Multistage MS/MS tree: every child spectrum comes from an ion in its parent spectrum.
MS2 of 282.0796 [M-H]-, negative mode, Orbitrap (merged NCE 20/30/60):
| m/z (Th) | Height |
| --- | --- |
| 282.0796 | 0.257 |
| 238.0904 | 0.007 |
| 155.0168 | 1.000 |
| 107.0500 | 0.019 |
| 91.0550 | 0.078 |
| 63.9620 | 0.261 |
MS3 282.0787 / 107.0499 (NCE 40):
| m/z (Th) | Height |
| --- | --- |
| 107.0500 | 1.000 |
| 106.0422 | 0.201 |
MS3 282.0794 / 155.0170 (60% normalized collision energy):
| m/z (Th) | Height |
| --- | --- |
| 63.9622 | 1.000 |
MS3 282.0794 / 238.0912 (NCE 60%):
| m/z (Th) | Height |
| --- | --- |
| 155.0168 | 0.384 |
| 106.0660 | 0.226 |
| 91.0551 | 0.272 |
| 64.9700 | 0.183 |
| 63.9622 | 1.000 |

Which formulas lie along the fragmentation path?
C13H16NO4S-, minus C6H9NO2 gives C7H7O2S-
C13H16NO4S-, minus CO2 gives C12H16NO2S-
Chemical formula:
C13H17NO4S
Chemical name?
1-(Toluene-4-sulfonyl)-piperidine-2-carboxylic acid
2D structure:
Cc1ccc(S(=O)(=O)N2CCCCC2C(=O)O)cc1
